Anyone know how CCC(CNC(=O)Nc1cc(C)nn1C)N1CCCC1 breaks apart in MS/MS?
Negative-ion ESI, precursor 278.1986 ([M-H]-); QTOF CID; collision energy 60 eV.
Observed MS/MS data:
# Big peaks [above 30% of base peak]
95.049
# Mid-size peaks [5-30%]
108.055 [C5H6N3-], 110.072 [C5H8N3-]
# Small peaks [below 5%]
81.046 [C4H5N2-], 96.046 [C5H6NO-]
CCS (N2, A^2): 176.5
